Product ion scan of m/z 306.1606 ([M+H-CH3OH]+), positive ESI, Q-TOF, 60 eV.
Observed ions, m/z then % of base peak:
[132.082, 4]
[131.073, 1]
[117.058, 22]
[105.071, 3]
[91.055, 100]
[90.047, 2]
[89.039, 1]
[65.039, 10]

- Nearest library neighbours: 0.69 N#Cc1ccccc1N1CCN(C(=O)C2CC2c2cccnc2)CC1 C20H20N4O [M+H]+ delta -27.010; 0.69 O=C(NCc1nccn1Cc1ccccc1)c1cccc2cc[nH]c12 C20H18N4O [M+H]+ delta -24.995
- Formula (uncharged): C20H23N3O2
- Which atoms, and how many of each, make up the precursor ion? C19H20N3O+
- Fragment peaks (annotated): 132.082 C9H10N+, 117.058 C8H7N+, 91.055 C7H7+
- Anyone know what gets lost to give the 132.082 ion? C10H10N2O
- Structurally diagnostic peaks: 91.055 = benzyl/tropylium
- Ring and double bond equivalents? 11
- Which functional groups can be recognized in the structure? methoxy, aniline nitrogen, benzene ring
- SMILES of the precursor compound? c1cccc(COC)c1NC(C)c1nnc(-c2ccc(C)c(C)c2)o1
- Name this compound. N-{1-[5-(3,4-dimethylphenyl)-1,3,4-oxadiazol-2-yl]ethyl}-2-(methoxymethyl)aniline
